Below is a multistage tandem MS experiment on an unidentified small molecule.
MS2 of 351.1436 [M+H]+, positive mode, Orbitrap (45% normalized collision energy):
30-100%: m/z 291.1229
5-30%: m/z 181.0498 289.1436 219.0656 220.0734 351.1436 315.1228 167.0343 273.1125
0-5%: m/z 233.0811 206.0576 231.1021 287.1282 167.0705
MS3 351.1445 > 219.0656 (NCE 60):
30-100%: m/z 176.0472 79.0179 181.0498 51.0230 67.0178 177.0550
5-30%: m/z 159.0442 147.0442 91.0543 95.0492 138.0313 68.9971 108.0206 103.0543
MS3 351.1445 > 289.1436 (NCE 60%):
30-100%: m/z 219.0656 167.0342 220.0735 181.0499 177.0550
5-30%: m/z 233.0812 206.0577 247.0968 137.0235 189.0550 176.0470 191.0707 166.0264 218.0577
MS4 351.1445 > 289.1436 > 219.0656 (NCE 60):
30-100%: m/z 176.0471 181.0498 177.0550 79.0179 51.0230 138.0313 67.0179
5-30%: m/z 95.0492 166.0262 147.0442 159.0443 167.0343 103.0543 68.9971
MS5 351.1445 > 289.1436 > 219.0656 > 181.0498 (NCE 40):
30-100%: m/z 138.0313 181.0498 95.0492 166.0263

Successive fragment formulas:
C18H23O7+ -(C6H12O3)-> C12H11O4+
C18H23O7+ -(CH2O3)-> C17H21O4+ -(C5H10)-> C12H11O4+ -(C3H2)-> C9H9O4+
formula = C18H22O7
smiles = COc1cc(OC)c2c(=O)cc(CC(O)CCCCC(=O)O)oc2c1
name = 7-(5,7-Dimethoxy-4-oxochromen-2-yl)-6-hydroxyheptanoic acid
